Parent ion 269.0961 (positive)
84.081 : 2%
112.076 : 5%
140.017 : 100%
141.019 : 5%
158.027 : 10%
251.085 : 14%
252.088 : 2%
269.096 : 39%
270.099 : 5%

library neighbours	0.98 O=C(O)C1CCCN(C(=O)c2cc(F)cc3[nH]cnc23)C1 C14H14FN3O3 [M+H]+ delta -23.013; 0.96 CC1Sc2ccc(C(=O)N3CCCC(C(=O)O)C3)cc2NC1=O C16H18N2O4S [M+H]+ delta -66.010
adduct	[M+H]+
neutral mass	268.0882
candidate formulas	C9H17FN2O4S (-1.8 ppm), C12H16N2O3S (+2.5 ppm), C11H18ClFO4 (+3.9 ppm), C7H17ClN6OS (+5.7 ppm), C14H17ClO3 (+8.2 ppm); 28 CHNOPSFCl formulas within 10 ppm
formula	C12H16N2O3S
fragments	251.085 C12H15N2O2S+, 140.017 C6H6NOS+, 112.076 C6H10NO+
diagnostic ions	84.081 = tetrahydropyridinium (piperidine type)
smiles	Cc1nc(C(=O)N2CCCC(C(=O)O)C2)c(C)s1
instrument	Bruker timsTOF Pro 2
collision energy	20 eV
ccs	156.5
